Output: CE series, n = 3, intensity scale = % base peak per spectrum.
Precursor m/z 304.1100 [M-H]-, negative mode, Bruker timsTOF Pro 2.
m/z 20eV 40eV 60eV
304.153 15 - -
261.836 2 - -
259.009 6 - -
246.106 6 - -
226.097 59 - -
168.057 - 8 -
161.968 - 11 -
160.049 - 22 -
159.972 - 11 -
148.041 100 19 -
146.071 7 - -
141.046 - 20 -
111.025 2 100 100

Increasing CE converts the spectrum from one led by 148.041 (C8H6NO2-) to one led by 111.025 (C6H4FO-).
Which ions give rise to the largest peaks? 226.097 C13H12N3O-; 148.041 C8H6NO2-; 111.025 C6H4FO-. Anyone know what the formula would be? C15H16FN3O3. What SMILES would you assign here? O=C(COc1ccccc1F)NC1CCOC1c1ccn[nH]1.
